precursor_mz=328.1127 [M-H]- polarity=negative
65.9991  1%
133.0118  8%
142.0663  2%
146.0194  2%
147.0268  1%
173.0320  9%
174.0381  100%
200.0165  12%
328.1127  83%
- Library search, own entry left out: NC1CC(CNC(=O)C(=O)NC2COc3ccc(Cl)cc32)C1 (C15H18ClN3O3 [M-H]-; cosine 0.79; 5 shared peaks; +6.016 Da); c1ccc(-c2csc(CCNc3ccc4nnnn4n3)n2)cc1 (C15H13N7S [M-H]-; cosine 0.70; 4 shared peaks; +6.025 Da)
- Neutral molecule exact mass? 329.1198
- Anyone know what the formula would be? C17H19N3O2S
- Annotate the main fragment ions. 200.0165 C11H6NOS-; 174.0381 C10H8NS-; 173.0320 C10H7NS-
- So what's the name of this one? N,N-dimethyl-1-[2-(4-phenyl-1,3-thiazol-2-yl)acetamido]cyclopropane-1-carboxamide
- Give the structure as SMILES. CN(C)C(=O)C1(NC(=O)Cc2nc(-c3ccccc3)cs2)CC1
- Which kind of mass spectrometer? Bruker timsTOF Pro 2
- Which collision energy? 20/40/60 eV combined
- CCS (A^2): 180.2
